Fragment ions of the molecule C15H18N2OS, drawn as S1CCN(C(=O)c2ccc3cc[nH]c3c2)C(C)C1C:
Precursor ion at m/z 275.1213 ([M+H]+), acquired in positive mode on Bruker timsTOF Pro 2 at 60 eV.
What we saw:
mass/charge;I(rel)
116.0499;100
89.0385;31
144.0454;11
